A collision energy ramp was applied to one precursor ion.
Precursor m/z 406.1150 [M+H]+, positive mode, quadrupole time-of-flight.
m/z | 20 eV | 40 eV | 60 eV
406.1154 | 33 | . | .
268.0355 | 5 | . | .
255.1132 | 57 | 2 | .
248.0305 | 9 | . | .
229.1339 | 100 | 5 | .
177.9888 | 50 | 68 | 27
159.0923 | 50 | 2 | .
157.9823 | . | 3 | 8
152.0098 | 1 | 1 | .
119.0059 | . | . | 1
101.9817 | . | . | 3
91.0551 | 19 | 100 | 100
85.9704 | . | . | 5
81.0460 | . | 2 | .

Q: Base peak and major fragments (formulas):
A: 255.1132 C15H15N2O2+, 229.1339 C14H17N2O+, 177.9888 C4H2F2N3OS+
Q: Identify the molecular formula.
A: C18H17F2N5O2S
Q: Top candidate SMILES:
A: O=C(Nc1nnc(C(F)F)s1)C1CCOC1c1cnn(Cc2ccccc2)c1
